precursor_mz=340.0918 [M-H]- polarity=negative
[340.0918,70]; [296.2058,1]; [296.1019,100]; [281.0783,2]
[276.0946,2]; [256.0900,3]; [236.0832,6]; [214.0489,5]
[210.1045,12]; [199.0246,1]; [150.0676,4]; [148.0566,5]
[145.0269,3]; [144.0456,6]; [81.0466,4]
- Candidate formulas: C15H14F3N3O3 (+1.0 ppm), C12H15F4N3O4 (-2.3 ppm), C14H22Cl2FNO3 (+8.8 ppm); 80 CHNOPSFCl formulas within 10 ppm
- Empirical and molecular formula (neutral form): C15H14F3N3O3
- Main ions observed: 296.1019 C14H13F3N3O-; 236.0832 C14H10N3O-; 144.0456 C9H6NO-
- What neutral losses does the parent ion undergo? CO2 (carbon dioxide) to 296.1019
- Deduced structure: Cn1ncc(C(=O)O)c1C(=O)NC(C)c1ccccc1C(F)(F)F
- Instrument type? Bruker timsTOF Pro 2
- CE: 20 eV
- CCS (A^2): 174.3
